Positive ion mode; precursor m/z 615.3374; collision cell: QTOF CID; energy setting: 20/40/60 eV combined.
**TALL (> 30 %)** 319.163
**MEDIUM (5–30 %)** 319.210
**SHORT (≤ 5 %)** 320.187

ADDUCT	[2M+Na]+
NEUTRAL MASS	296.1736
FORMULA	C15H24N2O4
PRECURSOR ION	C30H48N4NaO8+
FRAGMENTS	319.163 C15H24N2NaO4+
